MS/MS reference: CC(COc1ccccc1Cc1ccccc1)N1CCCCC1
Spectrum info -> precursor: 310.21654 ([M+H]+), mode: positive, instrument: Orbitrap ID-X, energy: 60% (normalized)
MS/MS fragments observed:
m/e                   relative abundance    Ion
183.08040             59                    C13H11O+
165.06982             119                   C13H9+
155.08539             66                    C12H11+
126.12744             516                   C8H16N+
124.11183             49                    C8H14N+
107.04886             140                   C7H7O+
98.09613              51                    C6H12N+
91.05387              1000                  C7H7+
86.09605              270                   C5H12N+
85.08826              140                   C5H11N+
84.08043              683                   C5H10N+
70.06476              137                   C4H8N+
69.06951              165                   C5H9+
58.06482              102                   C3H8N+
56.04919              57                    C3H6N+
55.05396              70                    C4H7+
